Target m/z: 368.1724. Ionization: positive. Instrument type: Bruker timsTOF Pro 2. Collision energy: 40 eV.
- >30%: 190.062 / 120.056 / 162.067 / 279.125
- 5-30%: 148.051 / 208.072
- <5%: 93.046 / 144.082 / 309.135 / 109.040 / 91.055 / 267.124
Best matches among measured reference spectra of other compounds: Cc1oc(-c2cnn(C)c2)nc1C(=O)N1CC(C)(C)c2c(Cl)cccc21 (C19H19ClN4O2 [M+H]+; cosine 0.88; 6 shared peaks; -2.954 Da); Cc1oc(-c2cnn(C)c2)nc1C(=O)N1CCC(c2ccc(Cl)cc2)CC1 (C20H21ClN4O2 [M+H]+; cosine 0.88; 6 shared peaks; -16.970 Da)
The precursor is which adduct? [M+H]+
Molecular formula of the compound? C19H21N5O3
From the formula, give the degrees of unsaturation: 12
2D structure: Cc1cccc(N(CCC(N)=O)C(=O)c2nc(-c3cnn(C)c3)oc2C)c1
